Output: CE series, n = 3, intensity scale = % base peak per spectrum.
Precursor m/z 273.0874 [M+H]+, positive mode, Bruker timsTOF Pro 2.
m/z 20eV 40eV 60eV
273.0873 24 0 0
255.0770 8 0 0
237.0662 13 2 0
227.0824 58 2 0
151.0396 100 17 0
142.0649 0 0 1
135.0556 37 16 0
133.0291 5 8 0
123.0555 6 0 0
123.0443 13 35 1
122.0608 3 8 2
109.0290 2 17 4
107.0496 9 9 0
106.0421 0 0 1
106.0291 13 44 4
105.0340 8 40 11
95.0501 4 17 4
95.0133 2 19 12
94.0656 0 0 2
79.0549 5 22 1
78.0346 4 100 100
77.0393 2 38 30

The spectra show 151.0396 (C8H7O3+) as the strongest signal at low energy, with 78.0346 (C5H4N+) taking its place at high energy.
Question: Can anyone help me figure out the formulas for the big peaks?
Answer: 237.0662 C14H9N2O2+; 227.0824 C13H11N2O2+; 151.0396 C8H7O3+; 135.0556 C7H7N2O+; 123.0443 C7H7O2+; 109.0290 C6H5O2+; 106.0291 C6H4NO+; 105.0340 C7H5O+
Question: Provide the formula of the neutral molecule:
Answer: C14H12N2O4
Question: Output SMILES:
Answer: O=C(O)C1c2ccoc2CCN1C(=O)c1ccccn1
